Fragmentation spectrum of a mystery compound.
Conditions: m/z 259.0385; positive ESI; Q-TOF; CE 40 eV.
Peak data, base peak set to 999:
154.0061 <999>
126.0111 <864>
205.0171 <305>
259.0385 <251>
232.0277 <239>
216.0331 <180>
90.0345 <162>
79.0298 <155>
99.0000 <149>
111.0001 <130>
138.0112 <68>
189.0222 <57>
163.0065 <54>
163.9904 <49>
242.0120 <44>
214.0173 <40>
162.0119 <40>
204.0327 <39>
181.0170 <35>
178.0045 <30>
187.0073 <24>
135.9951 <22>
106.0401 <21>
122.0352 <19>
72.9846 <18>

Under [M+H]+, neutral M equals 259.0385 - 1.0073 = 258.0312 Da.
Taking C12H7ClN4O from the 40 candidates at 10 ppm (+1.5 ppm error, RDBE 11).
Fragment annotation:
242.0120 C12H5ClN3O+, loss of ammonia (H3N)
181.0170 C8H6ClN2O+, loss of C4H2N2
163.9904 C8H3ClNO+, loss of C4H5N3
163.0065 C8H4ClN2+, loss of C4H4N2O
79.0298 C4H3N2+, loss of C8H5ClN2O
Matched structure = 6-chloro-2-(pyrimidin-4-yl)-3,4-dihydroquinazolin-4-one, C12H7ClN4O, O=c1[nH]c(-c2ccncn2)nc2ccc(Cl)cc12
